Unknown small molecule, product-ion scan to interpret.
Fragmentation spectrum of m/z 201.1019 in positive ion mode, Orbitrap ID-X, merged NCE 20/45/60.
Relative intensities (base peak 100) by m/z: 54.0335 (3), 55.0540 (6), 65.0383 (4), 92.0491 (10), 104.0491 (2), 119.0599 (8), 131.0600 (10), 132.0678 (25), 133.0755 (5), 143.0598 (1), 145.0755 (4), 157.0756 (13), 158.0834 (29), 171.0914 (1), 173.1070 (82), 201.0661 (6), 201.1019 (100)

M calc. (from [M+H-H2O]+): 201.1019 + 17.0033 = 218.1052 Da
Only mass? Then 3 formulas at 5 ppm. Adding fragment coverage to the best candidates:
C12H14N2O2 -1.6 ppm, 100%
C7H14F4N2O +4.4 ppm, 3%
Flag: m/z 173.1070 has no C7H14F4N2O-derived formula; C12H14N2O2 gives C11H13N2+.
Of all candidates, C12H14N2O2 explains the product ions best (-1.6 ppm, RDBE 7).
Fragment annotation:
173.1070 C11H13N2+, loss of carbon monoxide (CO)
158.0834 C10H10N2+, loss of C2H3O
157.0756 C10H9N2+, loss of C2H4O
133.0755 C8H9N2+, loss of C4H4O
132.0678 C8H8N2+, loss of C4H5O
131.0600 C8H7N2+, loss of C4H6O
119.0599 C7H7N2+, loss of C5H6O
65.0383 C5H5+, loss of C7H8N2O
55.0540 C4H7+, loss of C8H6N2O
Proposed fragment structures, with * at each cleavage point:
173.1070 *C(C)(C)Cc1nc2ccccc2[nH]1
133.0755 *Cc1nc2ccccc2[nH]1
132.0678 *Cc1nc2ccccc2[nH]1
131.0600 *Cc1nc2ccccc2[nH]1
The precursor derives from 3-(1H-1,3-benzodiazol-2-yl)-2,2-dimethylpropanoic acid (C12H14N2O2), SMILES CC(C)(Cc1nc2ccccc2[nH]1)C(=O)O.
